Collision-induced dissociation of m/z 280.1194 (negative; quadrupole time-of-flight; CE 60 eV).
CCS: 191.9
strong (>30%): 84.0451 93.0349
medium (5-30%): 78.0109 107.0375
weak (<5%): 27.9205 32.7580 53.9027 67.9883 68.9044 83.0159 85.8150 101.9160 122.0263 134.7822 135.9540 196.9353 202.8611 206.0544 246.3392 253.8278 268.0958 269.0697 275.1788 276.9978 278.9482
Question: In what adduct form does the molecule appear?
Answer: [M-H]-
Question: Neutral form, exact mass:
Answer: 281.1263
Question: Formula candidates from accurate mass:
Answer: C14H19NO5 (+1.3 ppm), C12H24FNOS2 (-5.9 ppm), C12H16FN5O2 (-7.6 ppm); 15 CHNOPSFCl formulas within 10 ppm
Question: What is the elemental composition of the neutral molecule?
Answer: C14H19NO5
Question: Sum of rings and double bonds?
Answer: 6
Question: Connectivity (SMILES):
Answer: C1(C)CCOCCN1C(=O)c1cc(C(=O)O)c(CC)o1
Question: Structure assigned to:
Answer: 2-ethyl-5-(5-methyl-1,4-oxazepane-4-carbonyl)furan-3-carboxylic acid
